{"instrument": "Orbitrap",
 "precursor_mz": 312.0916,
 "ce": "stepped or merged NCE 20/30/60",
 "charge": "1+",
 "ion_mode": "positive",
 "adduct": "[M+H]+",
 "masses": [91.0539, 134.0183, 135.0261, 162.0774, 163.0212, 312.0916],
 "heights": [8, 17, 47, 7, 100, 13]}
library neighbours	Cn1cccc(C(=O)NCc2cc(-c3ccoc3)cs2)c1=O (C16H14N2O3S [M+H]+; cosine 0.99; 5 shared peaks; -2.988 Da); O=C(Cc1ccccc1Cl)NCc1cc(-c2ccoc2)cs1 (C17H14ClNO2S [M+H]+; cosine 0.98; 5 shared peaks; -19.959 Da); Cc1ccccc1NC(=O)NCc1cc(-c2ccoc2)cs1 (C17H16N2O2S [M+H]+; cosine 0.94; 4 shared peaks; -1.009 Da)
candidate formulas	C15H13N5OS (+0.8 ppm), C9H18ClF4N3S (-0.9 ppm), C6H17Cl2F2N7O (+1.1 ppm); 27 CHNOPSFCl formulas within 5 ppm
formula	C15H13N5OS
smiles	Cn1ncc2c(NCc3cc(-c4ccoc4)cs3)ncnc21
